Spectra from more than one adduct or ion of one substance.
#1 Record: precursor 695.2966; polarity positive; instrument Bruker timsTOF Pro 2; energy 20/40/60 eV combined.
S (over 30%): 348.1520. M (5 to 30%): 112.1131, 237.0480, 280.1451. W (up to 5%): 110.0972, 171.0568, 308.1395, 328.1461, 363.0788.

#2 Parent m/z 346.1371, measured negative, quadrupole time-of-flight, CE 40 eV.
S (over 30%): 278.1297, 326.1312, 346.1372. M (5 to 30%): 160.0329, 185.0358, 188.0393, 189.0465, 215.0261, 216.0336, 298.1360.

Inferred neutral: 347.1447 from 695.2966 as [2M+H]+; 347.1444 from 346.1371 as [M-H]-
Q: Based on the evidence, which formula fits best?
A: C18H19F2N3O2
Q: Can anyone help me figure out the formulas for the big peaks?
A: from the [2M+H]+ precursor, 348.1520 C18H20F2N3O2+, 328.1461 C18H19FN3O2+, 112.1131 C7H14N+, 110.0972 C7H12N+
Q: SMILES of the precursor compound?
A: O(c1cccc(-c2n[nH]cc2C(=O)N2CCCC3(CC3)C2)c1)C(F)F
